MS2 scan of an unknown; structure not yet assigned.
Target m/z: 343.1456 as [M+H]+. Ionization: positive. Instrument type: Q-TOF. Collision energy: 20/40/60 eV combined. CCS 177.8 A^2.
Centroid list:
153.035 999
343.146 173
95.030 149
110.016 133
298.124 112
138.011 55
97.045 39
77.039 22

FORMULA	C19H19FN2O3
SMILES	COc1ccc(F)cc1C(=O)N1CCC(C(N)=O)(c2ccccc2)C1
